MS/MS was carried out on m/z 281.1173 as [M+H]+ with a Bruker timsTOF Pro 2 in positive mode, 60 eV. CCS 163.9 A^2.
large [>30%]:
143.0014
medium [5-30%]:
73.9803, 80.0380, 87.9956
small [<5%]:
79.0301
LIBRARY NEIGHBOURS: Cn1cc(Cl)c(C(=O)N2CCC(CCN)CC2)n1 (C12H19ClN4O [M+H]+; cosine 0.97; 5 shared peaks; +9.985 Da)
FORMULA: C13H17ClN4O
FRAGMENTS: 143.0014 C5H4ClN2O+, 80.0380 C4H4N2+
SMILES: Cn1cc(Cl)c(C(=O)NCC2(C#N)CCCCC2)n1
